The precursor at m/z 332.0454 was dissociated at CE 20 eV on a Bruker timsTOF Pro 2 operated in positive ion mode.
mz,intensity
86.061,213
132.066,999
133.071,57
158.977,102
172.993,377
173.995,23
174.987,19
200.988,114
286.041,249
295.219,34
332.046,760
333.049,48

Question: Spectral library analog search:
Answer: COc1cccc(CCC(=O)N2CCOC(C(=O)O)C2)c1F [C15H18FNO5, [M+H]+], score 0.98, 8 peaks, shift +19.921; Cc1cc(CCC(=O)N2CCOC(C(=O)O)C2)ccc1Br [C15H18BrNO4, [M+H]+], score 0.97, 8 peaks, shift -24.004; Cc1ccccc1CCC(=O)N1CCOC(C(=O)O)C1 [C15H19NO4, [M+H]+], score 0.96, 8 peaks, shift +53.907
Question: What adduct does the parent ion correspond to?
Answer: [M+H]+
Question: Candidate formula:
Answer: C14H15Cl2NO4
Question: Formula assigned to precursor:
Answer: C14H16Cl2NO4+
Question: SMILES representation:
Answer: O=C(O)C1CN(C(=O)CCc2ccc(Cl)cc2Cl)CCO1
